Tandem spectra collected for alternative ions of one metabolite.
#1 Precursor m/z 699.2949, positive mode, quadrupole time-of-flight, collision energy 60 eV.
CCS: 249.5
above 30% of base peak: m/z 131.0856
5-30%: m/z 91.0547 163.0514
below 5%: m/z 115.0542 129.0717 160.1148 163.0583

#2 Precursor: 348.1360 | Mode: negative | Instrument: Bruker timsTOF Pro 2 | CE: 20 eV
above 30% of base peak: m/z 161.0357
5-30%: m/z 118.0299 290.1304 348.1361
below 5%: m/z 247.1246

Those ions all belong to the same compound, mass 349.1438 from 699.2949 as [2M+H]+, 349.1433 from 348.1360 as [M-H]-.
Formula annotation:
C20H19N3O3
Major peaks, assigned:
from the [2M+H]+ precursor, 163.0514 C8H7N2O2+, 160.1148 C11H14N+, 131.0856 C10H11+, 91.0547 C7H7+
Structure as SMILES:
O=C(COc1ccc(-c2nnco2)cc1)NC(c1ccccc1)C1CC1
What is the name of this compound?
N-[cyclopropyl(phenyl)methyl]-2-[4-(1,3,4-oxadiazol-2-yl)phenoxy]acetamide
